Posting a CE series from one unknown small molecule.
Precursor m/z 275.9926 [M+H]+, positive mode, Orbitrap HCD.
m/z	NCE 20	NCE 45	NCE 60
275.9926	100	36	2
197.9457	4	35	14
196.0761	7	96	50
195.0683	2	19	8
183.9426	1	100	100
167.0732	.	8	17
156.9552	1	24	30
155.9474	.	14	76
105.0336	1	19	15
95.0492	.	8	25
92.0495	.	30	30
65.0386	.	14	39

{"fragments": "197.9457 C7H4NOSe+", "formula": "C13H9NOSe", "class": "Benzenoids > Benzene and substituted derivatives", "name": "ebselen", "smiles": "O=c1c2ccccc2[se]n1-c1ccccc1"}
